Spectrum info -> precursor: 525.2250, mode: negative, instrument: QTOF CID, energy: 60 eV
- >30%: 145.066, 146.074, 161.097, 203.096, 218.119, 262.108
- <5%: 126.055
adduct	[2M-H]-
formula	C14H17NO4
precursor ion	C28H33N2O8-
fragments	262.108 C14H16NO4-, 218.119 C13H16NO2-, 203.096 C12H13NO2-, 146.074 C10H10O-, 145.066 C10H9O-
groups	carboxylic acid, lactam, methoxy, benzene ring
smiles	CN1C(=O)CCC(C(=O)O)C1c1ccc(OC)cc1
